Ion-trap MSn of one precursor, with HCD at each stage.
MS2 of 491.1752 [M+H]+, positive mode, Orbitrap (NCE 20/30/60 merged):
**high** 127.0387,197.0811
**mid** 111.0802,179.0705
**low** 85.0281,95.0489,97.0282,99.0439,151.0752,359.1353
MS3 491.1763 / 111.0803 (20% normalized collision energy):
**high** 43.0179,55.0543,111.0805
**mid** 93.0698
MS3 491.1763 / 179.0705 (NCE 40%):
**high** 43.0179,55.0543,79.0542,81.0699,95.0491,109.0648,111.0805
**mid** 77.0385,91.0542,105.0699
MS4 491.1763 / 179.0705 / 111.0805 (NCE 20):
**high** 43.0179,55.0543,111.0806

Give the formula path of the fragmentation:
C21H31O13+, minus C14H20O12 gives C7H11O+
C21H31O13+, minus C11H20O10 gives C10H11O3+, minus C3O2 gives C7H11O+
{"formula": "C21H30O13", "smiles": "C=CC1C(OC2OC(COC3OCC(O)(CO)C3O)C(O)C(O)C2O)OC=C2C(=O)OCCC21", "name": "6'-O-beta-D-Apiofuranosylsweroside"}
